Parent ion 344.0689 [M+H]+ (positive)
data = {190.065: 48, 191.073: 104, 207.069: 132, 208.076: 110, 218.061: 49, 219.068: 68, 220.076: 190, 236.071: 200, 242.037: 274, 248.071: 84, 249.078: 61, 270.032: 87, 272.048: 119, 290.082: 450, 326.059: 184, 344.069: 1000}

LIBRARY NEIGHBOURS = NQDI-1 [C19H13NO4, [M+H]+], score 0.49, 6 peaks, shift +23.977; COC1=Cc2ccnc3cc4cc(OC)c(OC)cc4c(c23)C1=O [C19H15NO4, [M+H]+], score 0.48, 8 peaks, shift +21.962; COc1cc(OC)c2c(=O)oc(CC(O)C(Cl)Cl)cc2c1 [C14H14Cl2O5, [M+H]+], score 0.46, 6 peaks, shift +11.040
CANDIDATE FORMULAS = C9H7F6N7O (0.0 ppm), C18H14ClNO4 (+1.4 ppm), C8H14F5N3O4S (-2.6 ppm), C13H15Cl2N5O2 (+3.9 ppm); 99 CHNOPSFCl formulas within 10 ppm
FORMULA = C18H14ClNO4
NAME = 3-{3-[2-(1,3-benzoxazol-2-yl)-2-chloroethenyl]phenoxy}propanoic acid
SMILES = O=C(O)CCOc1cccc(C=C(Cl)c2nc3ccccc3o2)c1
INSTRUMENT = Bruker timsTOF Pro 2
COLLISION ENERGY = 20/40/60 eV combined
CCS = 184.5
